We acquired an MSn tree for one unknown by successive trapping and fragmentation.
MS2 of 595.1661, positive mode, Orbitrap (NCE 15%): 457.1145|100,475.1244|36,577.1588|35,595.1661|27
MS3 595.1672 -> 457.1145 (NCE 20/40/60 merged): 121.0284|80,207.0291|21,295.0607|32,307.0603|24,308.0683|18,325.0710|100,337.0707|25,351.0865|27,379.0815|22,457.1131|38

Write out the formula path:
C27H31O15+ -(C4H10O5)-> C23H21O10+
adduct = [M+H]+
formula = C27H30O15
smiles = O=c1cc(-c2ccc(O)cc2)oc2c(C3OC(CO)C(O)C(O)C3O)c(O)c(C3OC(CO)C(O)C(O)C3O)c(O)c12
name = Vicenin 2
reported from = Passiflora incarnata, Citrus reticulata, Citrus deliciosa, among others
